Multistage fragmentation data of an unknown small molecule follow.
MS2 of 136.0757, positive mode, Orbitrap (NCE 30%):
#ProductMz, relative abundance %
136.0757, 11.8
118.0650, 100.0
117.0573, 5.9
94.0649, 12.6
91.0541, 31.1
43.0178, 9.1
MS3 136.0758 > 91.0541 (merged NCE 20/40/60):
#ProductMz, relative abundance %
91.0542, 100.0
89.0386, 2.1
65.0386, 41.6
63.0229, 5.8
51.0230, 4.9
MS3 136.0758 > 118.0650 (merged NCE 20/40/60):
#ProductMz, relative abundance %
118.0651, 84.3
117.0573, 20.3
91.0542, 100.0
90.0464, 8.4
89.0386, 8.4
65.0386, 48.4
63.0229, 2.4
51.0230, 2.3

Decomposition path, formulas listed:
C8H10NO+ -(CH3NO)-> C7H7+
C8H10NO+ -(H2O)-> C8H8N+
Question: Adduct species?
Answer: [M+H]+
Question: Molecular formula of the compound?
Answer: C8H9NO
Question: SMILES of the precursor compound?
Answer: CC(=O)c1ccccc1N
Question: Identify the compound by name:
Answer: 2'-Aminoacetophenone
